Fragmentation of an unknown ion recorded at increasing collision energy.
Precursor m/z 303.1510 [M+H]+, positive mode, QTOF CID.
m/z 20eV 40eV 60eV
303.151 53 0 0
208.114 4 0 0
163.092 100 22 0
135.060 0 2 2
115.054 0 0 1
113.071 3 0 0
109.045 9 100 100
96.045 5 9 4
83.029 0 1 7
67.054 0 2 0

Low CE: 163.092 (C11H12F+) most intense. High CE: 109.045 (C7H6F+) most intense.
1. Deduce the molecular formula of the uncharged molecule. C17H19FN2O2
2. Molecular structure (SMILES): Cc1cc(CNC(=O)C2(c3ccccc3F)CCCC2)on1
